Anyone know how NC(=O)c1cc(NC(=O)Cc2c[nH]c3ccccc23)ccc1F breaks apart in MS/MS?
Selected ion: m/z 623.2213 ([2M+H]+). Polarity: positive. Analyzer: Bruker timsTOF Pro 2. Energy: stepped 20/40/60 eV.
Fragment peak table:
big peaks [> 30 %]: m/z 130.0659 312.1137 [C17H15FN3O2+]
mid-size peaks [5–30 %]: m/z 155.0607 [C10H7N2+] 158.0606 295.0877 [C17H12FN2O2+]
CCS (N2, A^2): 235.0
